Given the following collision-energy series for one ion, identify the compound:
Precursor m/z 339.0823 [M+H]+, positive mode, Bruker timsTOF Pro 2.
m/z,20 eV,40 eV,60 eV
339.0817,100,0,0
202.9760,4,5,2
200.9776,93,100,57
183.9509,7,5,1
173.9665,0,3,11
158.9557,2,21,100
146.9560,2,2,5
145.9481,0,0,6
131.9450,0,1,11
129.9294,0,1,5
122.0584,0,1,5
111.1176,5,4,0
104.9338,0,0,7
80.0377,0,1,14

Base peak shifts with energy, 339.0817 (C14H20BrN4O+) first, then 158.9557 (C4H4BrN2+) at the top of the ramp.
{"fragments": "200.9776 C5H6BrN4+, 158.9557 C4H4BrN2+, 80.0377 C4H4N2+", "formula": "C14H19BrN4O", "name": "3-[(4-bromo-1H-pyrazol-1-yl)methyl]-5-(3,5-dimethylcyclohexyl)-1,2,4-oxadiazole", "smiles": "C1(C)CC(C)CC(c2nc(Cn3cc(Br)cn3)no2)C1"}
